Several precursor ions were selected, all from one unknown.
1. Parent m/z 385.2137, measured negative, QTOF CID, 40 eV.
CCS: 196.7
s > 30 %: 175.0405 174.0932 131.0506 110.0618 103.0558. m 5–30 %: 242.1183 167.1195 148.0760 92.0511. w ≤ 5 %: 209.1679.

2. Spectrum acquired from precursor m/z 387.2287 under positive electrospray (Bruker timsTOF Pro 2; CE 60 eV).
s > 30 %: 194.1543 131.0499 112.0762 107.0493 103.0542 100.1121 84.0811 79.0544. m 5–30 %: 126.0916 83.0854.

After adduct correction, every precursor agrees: 386.2210 from 385.2137 as [M-H]-; 386.2214 from 387.2287 as [M+H]+.
Formula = C22H30N2O4
Fragments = from the [M+H]+ precursor, 194.1543 C12H20NO+; 131.0499 C9H7O+; 107.0493 C7H7O+; 103.0542 C8H7+; 100.1121 C6H14N+
Smiles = CC1CCCN(C(=O)C2CCN(C(=O)CC(C(=O)O)c3ccccc3)CC2)C1
Name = 4-[4-(3-methylpiperidine-1-carbonyl)piperidin-1-yl]-4-oxo-2-phenylbutanoic acid
